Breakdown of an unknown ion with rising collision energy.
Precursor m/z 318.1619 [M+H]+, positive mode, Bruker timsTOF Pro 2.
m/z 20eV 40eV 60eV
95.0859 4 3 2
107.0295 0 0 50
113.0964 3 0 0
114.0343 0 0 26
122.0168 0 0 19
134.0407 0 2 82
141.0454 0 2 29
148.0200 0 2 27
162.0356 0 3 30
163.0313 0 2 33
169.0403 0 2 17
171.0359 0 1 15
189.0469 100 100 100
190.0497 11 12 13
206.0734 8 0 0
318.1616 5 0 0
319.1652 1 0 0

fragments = 189.0469 C10H6FN2O+, 171.0359 C10H4FN2+, 162.0356 C9H5FNO+, 148.0200 C8H3FNO+, 134.0407 C8H5FN+, 107.0295 C7H4F+
formula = C17H20FN3O2
smiles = C(=O)(NC1CCOC(C)(C)C1)c1c(F)cccc1-n1cccn1
name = N-(2,2-dimethyloxan-4-yl)-2-fluoro-6-(1H-pyrazol-1-yl)benzamide
